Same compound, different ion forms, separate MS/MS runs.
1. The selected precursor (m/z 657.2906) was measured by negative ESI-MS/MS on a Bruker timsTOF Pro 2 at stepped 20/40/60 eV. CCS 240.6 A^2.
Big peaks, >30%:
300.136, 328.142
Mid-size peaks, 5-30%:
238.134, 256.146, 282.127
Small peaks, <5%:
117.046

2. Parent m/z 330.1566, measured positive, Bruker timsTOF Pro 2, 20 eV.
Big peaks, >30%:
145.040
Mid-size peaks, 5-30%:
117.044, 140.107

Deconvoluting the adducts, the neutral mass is 329.1489 from 657.2906 as [2M-H]-; 329.1493 from 330.1566 as [M+H]+.
1. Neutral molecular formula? C16H19N5O3
2. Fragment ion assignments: from the [M+H]+ precursor, 140.107 C8H14NO+
3. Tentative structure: O=C(O)CCC1CCCCN1C(=O)c1cccc(-n2cnnn2)c1
